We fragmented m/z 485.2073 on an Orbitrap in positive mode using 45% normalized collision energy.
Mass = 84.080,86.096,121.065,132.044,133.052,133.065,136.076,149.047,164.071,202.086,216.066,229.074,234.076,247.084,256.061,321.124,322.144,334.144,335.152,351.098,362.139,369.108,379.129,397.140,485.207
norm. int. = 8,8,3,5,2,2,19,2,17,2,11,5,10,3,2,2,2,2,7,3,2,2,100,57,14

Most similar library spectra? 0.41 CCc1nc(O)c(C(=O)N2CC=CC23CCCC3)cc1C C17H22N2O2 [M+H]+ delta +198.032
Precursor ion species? [M+H]+
Molecular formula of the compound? C29H28N2O5
Ion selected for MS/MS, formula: C29H29N2O5+
Major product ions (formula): 379.129 C21H19N2O5+, 229.074 C13H11NO3+, 216.066 C12H10NO3+, 164.071 C9H10NO2+, 136.076 C8H10NO+, 132.044 C8H6NO+
Note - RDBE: 17
Proposed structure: CCOc1ccc2c(c1)c(=O)c(C(=O)c1ccc(CC)cc1)cn2CC(=O)Nc1ccccc1OC
